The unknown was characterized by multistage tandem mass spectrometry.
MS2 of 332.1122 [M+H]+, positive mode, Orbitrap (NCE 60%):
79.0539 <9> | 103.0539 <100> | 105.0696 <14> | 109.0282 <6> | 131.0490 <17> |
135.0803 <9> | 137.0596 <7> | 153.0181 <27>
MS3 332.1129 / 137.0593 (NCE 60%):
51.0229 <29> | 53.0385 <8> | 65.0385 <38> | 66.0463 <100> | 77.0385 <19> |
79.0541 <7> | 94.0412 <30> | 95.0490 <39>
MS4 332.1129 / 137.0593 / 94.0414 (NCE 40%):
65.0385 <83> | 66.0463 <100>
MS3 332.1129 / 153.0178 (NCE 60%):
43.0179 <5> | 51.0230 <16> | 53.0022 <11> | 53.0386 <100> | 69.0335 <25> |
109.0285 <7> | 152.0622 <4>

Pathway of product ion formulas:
C17H18NO6+, minus C9H9NO4 gives C8H9O2+, minus C2H3O gives C6H6O+
C17H18NO6+, minus C10H13NO2 gives C7H5O4+
From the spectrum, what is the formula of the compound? C17H17NO6. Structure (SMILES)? COc1cccc2c1OCC(NC(=O)c1cc(C)c(C(=O)O)o1)C2.
